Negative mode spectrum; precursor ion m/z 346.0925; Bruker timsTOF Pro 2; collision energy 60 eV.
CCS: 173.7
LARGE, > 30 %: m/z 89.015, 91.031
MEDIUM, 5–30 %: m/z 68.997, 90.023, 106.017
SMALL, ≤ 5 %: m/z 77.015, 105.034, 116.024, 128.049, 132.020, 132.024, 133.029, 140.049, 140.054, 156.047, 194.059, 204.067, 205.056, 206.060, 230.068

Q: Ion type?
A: [M-H]-
Q: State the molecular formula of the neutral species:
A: C16H12F3N5O
Q: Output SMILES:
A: C1Cc2ccccc2C1(NC(=O)c1ccn2nnnc2c1)C(F)(F)F
